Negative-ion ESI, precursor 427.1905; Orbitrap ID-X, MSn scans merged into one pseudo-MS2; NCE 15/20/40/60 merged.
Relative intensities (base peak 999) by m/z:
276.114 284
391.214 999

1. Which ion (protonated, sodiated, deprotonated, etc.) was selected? [M+Cl]-
2. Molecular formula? C23H28N4O2
3. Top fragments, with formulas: 391.214 C23H27N4O2-; 276.114 C17H14N3O-
4. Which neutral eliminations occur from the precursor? ClH (hydrogen chloride) to 391.214
5. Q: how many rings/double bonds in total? 12
6. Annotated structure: CCC(CN1CCOCC1)Nc1nc(-c2ccc(OC)cc2)nc2ccccc12
7. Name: 2-(4-METHOXYPHENYL)-N-[1-(MORPHOLIN-4-YL)BUTAN-2-YL]QUINAZOLIN-4-AMINE
